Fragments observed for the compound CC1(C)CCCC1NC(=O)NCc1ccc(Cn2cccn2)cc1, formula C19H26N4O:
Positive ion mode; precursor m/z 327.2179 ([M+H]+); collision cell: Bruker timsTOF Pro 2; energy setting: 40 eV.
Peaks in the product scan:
|peak_mz|abundance|Ion|
|:---|:---|:---|
|77.0394|0.06|C6H5+|
|91.0548|0.13|C7H7+|
|93.0703|0.38|C7H9+|
|97.1015|0.08|C7H13+|
|103.0548|0.04|C8H7+|
|118.0662|0.03|C8H8N+|
|120.0812|1.00|C8H10N+|
|146.0605|0.13|C9H8NO+|
|163.0876|0.04|C9H11N2O+|
|171.0928|0.05|C11H11N2+|
CCS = 180.7
